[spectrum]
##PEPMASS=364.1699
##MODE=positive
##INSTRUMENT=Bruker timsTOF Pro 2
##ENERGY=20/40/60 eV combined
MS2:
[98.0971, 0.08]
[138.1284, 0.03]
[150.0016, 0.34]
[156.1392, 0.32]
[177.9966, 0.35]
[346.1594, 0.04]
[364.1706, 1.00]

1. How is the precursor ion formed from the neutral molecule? [M+H]+
2. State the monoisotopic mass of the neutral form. 363.1617
3. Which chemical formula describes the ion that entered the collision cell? C18H26N3O3S+
4. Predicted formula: C18H25N3O3S
5. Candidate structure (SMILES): CC(O)CN1CCC(CN(C)C(=O)c2cnc(-c3ccco3)s2)CC1
